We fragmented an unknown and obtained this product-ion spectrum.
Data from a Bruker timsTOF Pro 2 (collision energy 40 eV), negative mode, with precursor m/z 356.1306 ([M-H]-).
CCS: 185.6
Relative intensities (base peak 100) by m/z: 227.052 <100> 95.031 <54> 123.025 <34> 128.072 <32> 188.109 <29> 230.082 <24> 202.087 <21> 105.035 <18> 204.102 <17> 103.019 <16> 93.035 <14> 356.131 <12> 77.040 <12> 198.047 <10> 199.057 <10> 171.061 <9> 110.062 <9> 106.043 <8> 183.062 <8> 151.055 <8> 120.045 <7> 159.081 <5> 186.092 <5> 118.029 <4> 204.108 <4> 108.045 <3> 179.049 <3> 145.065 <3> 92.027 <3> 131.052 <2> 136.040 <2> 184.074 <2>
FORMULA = C20H20FNO4
SMILES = O=C(O)C1CCN(C(=O)c2ccccc2OCc2ccc(F)cc2)CC1
NAME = 1-{2-[(4-fluorophenyl)methoxy]benzoyl}piperidine-4-carboxylic acid
